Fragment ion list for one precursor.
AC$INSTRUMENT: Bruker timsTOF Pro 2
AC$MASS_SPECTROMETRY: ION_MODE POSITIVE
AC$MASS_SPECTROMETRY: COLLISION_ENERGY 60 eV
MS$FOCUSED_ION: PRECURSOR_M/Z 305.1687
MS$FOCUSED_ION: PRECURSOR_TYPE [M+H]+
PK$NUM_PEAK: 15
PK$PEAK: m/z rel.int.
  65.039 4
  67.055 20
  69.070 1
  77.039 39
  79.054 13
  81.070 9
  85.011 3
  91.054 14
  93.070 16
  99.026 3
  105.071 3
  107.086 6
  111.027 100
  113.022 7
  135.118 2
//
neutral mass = 304.1609
precursor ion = C17H25N2OS+
fragments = 111.027 C6H7S+; 77.039 C6H5+; 67.055 C5H7+
formula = C17H24N2OS
rdbe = 7
smiles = O=C(NCCc1cccs1)NC1CC2CC1C1CCCC21
